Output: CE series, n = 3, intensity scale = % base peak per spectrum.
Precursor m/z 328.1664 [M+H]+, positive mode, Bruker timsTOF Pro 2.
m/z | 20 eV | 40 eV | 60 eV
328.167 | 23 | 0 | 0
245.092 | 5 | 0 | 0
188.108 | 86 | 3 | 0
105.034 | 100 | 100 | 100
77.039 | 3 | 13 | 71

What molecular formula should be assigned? C18H21N3O3. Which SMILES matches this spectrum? O=C(c1ccccc1)N1CCCCC1c1nnc(C2CCCO2)o1.
